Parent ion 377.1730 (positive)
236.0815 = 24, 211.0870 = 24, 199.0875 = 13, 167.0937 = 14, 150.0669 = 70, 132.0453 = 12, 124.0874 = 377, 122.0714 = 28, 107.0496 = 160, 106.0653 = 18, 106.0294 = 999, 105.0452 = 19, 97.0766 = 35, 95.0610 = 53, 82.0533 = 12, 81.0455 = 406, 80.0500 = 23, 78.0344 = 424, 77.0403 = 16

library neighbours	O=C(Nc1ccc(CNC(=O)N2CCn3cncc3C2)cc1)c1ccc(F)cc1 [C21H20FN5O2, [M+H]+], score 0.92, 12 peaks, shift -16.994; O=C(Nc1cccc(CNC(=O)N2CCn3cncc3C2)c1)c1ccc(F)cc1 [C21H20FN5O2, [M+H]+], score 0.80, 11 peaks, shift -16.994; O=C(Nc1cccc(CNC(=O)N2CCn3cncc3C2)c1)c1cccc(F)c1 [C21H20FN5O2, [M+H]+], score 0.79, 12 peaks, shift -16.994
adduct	[M+H]+
neutral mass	376.1648
formula	C20H20N6O2
fragments	150.0669 C7H8N3O+, 124.0874 C6H10N3+, 106.0294 C6H4NO+, 81.0455 C4H5N2+, 78.0344 C5H4N+
smiles	O=C(Nc1ccc(CNC(=O)N2CCn3cncc3C2)cc1)c1cccnc1
instrument	Bruker timsTOF Pro 2
collision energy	60 eV
ccs	183.8
